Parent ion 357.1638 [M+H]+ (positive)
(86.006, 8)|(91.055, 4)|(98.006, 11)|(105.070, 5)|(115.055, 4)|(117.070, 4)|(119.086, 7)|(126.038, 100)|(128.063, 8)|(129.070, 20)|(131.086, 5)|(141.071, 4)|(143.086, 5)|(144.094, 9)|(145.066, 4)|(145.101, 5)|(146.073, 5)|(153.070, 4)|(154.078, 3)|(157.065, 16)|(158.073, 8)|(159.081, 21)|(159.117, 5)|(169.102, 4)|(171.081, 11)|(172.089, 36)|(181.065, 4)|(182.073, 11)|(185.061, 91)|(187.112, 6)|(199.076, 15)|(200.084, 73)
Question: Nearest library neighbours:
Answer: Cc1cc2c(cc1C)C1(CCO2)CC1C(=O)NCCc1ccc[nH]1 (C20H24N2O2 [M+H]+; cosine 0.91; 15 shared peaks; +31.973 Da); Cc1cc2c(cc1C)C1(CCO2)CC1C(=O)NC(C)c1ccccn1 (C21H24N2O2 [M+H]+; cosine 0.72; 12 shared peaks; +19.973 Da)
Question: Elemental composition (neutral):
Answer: C20H24N2O2S
Question: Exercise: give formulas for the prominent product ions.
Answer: 200.084 C13H12O2+, 185.061 C12H9O2+, 172.089 C12H12O+, 159.081 C11H11O+, 126.038 C6H8NS+
Question: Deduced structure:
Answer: Cc1cc2c(cc1C)C1(CCO2)CC1C(=O)NC(C)(C)c1nccs1
Question: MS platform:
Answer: Bruker timsTOF Pro 2
Question: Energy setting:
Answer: 60 eV
Question: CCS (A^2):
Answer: 177.5
